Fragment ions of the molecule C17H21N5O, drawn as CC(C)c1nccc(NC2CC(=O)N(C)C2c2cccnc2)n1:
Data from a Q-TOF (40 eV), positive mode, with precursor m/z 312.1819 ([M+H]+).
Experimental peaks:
# m/z | Rel. Int. | ion
175.0870 | 1000 | C10H11N2O+
138.1028 | 952 | C7H12N3+
118.0653 | 563 | C8H8N+
147.0917 | 162 | C9H11N2+
123.0795 | 148 | 
91.0541 | 127 | 
253.1449 | 124 | C15H17N4+
117.0575 | 104 | C8H7N+
312.1822 | 67 | C17H22N5O+
